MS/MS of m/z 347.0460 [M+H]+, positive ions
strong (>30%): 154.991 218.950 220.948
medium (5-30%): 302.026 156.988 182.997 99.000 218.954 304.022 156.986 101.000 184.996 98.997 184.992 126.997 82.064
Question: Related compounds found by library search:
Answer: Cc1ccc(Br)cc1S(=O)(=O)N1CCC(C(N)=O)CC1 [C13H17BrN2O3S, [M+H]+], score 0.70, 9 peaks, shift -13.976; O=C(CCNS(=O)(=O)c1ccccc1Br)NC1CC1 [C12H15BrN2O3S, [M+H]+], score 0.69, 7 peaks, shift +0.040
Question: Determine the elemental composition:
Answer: C13H15ClN2O5S
Question: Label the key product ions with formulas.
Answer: 302.026 C12H13ClNO4S+, 218.950 C7H4ClO4S+, 82.064 C5H8N+
Question: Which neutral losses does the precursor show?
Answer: CH3NO (formamide (or NH3 + CO)) to 302.026
Question: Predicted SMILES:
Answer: NC(=O)C1CCCN(S(=O)(=O)c2ccc(C(=O)O)cc2Cl)C1
Question: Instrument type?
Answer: Bruker timsTOF Pro 2
Question: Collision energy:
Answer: 40 eV
Question: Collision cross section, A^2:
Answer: 171.9
